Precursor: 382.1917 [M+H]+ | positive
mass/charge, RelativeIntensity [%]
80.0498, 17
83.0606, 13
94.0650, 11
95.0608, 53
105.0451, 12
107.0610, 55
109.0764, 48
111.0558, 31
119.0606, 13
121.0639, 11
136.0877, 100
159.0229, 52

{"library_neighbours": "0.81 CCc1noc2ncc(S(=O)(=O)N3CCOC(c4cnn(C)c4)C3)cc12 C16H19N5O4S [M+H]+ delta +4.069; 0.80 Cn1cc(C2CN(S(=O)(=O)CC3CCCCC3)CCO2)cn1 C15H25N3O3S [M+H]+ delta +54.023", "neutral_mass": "381.1835", "candidate_formulas": "C15H21F2N9O (+1.9 ppm), C17H27N5O3S (+2.5 ppm), C13H27N5O8 (-4.0 ppm), C12H28ClN9OS (+4.8 ppm); 62 CHNOPSFCl formulas within 10 ppm", "formula": "C17H27N5O3S", "precursor_ion": "C17H28N5O3S+", "smiles": "Cc1nn(CC(C)C)c(C)c1S(=O)(=O)N1CCOC(c2cnn(C)c2)C1", "instrument": "Bruker timsTOF Pro 2", "collision_energy": "60 eV", "ccs": "193.8"}
